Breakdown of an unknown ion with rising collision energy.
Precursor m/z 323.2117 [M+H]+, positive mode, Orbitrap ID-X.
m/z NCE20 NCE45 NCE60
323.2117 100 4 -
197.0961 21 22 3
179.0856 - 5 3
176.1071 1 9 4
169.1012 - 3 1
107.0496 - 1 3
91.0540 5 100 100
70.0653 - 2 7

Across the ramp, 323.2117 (C21H27N2O+) is the base peak at the low end and 91.0540 (C7H7+) at the high end.
Formula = C21H26N2O
Smiles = c1ccc(COc2ccccc2CNC2CN3CCC2CC3)cc1
